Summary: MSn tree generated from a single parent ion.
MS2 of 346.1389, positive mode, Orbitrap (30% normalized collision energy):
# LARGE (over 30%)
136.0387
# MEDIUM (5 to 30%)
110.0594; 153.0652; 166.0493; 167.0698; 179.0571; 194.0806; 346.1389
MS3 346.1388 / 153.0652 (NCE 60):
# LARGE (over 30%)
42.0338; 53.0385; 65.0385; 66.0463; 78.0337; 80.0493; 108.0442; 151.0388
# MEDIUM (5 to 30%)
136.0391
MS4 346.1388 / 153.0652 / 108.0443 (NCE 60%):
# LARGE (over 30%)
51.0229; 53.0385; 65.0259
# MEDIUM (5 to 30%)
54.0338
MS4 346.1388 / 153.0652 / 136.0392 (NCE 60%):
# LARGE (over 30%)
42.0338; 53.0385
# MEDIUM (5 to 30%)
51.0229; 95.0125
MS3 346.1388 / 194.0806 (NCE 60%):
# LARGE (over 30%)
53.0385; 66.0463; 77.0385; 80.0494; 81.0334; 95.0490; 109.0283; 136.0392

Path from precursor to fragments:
C17H20N3O5+, minus C10H11NO3 gives C7H9N2O2+, minus CH3NO gives C6H6NO+
C17H20N3O5+, minus C10H11NO3 gives C7H9N2O2+, minus H3N gives C7H6NO2+
C17H20N3O5+, minus C7H8N2O2 gives C10H12NO3+
ADDUCT	[M+H]+
FORMULA	C17H19N3O5
SMILES	COc1cc(OC)c(OC)cc1C=NNC(=O)c1ccc(=O)n(C)c1
